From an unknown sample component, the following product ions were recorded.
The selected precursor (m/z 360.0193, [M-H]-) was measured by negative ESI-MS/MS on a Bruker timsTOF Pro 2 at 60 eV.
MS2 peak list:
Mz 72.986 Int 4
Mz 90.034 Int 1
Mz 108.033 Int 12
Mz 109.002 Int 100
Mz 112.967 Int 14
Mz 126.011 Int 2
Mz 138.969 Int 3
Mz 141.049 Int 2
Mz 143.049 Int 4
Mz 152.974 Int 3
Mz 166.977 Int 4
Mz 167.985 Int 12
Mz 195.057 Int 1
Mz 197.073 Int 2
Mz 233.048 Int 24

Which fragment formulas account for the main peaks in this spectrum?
167.985 C3HF3N3S-; 152.974 C3F3N2S-; 143.049 C10H7O-
Give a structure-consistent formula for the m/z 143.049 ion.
C10H7O-
How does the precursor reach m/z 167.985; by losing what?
C11H9ClO
Best-fit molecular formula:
C14H11ClF3N3OS
RDBE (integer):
9
Elucidated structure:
O=C(Nc1nnc(C(F)(F)F)s1)C1(Cc2ccccc2Cl)CC1
